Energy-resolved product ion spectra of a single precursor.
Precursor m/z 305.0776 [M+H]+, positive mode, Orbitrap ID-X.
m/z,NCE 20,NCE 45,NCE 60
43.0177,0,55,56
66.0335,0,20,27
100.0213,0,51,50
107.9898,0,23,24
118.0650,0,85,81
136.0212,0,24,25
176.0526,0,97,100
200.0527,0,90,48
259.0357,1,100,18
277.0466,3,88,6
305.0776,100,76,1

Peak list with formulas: 277.0466 C13H13N2OS2+; 259.0357 C13H11N2S2+; 43.0177 C2H3O+. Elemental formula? C15H16N2OS2. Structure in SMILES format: CCSc1nc(=S)n(-c2ccccc2)c(C)c1C(C)=O.
